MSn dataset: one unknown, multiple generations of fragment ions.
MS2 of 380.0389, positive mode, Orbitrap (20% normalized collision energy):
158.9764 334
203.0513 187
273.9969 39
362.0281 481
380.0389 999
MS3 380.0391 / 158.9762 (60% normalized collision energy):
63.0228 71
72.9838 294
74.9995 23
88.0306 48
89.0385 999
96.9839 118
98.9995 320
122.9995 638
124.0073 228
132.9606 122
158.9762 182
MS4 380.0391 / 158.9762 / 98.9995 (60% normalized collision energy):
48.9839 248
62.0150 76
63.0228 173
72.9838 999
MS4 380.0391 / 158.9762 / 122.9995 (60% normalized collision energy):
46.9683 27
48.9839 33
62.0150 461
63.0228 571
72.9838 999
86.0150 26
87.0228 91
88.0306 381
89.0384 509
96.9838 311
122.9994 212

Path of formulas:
C17H16Cl2N3OS+, minus C10H11N3OS gives C7H5Cl2+, minus C2HCl gives C5H4Cl+
C17H16Cl2N3OS+, minus C10H11N3OS gives C7H5Cl2+, minus ClH gives C7H4Cl+
{"adduct": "[M+H]+", "formula": "C17H15Cl2N3OS", "smiles": "Cn1c(SCc2c(Cl)cccc2Cl)nnc1C(O)c1ccccc1"}
